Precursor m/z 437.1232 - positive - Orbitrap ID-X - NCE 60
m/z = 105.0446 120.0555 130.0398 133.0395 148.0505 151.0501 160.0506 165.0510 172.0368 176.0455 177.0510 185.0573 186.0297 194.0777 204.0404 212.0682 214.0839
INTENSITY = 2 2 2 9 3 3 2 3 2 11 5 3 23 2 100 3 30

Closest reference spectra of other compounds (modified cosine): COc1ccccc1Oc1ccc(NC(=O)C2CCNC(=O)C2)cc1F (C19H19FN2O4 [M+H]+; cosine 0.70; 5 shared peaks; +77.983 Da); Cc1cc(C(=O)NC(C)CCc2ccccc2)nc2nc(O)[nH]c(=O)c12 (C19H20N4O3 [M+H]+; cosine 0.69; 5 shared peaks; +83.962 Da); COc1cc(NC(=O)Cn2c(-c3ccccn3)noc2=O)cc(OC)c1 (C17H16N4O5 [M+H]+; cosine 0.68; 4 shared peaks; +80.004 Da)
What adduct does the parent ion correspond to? [M+H]+
Candidate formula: C20H16F4N4O3
Fragment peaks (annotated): 214.0839 C11H11F3N+, 204.0404 C9H6N3O3+, 186.0297 C9H4N3O2+
Q: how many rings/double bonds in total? 13
Write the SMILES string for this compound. Cc1cc(C(=O)N2CCC(F)(c3cccc(C(F)(F)F)c3)C2)nc2[nH]c(=O)[nH]c(=O)c12
